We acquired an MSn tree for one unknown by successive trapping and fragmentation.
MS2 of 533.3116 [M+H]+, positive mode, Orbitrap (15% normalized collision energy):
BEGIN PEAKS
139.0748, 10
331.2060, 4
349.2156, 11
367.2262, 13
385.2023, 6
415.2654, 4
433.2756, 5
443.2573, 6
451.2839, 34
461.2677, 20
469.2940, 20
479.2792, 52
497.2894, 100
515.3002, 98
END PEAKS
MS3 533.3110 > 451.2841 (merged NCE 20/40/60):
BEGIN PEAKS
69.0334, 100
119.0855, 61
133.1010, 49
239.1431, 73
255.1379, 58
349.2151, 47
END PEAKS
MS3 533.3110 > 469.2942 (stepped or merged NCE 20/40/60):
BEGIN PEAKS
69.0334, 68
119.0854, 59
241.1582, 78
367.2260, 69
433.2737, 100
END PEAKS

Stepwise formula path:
C30H45O8+ -(CH6O4)-> C29H39O4+
C30H45O8+ -(CH4O3)-> C29H41O5+
1. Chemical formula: C30H44O8
2. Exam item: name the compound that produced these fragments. Ganoderic Acid G
3. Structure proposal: CC(CC(=O)CC(C)C1CC(=O)C2(C)C3=C(C(=O)C(O)C12C)C1(C)CCC(O)C(C)(C)C1CC3O)C(=O)O
4. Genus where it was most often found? Ganoderma
